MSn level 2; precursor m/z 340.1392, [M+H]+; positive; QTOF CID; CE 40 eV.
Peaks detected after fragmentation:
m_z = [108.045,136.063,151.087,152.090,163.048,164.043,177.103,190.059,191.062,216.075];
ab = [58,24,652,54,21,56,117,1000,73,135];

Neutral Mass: 339.1307
Formula: C15H16F3N5O
Rdbe: 9
Groups: methoxy, aniline nitrogen, pyridine, piperazine, trifluoromethyl
Smiles: COc1ccnc(N2CCN(c3ccc(C(F)(F)F)nn3)CC2)c1
